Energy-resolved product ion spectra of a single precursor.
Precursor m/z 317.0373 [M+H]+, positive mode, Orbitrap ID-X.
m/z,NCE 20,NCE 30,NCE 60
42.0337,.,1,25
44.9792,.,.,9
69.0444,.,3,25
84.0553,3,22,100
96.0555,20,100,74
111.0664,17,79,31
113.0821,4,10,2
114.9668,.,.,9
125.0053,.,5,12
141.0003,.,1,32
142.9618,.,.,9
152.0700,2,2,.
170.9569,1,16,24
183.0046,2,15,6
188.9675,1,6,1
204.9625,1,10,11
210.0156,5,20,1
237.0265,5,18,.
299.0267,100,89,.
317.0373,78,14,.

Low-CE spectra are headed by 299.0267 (C10H11N4O3S2+); high-CE spectra are headed by 84.0553 (C3H6N3+).
Formula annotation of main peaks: 299.0267 C10H11N4O3S2+; 204.9625 C6H5O4S2+; 170.9569 C6H3O2S2+; 141.0003 C6H5O2S+; 125.0053 C6H5OS+; 111.0664 C4H7N4+; 96.0555 C4H6N3+; 84.0553 C3H6N3+. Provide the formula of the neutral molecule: C10H12N4O4S2. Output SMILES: Cc1csc(C(=O)O)c1S(=O)(=O)NCc1nncn1C.
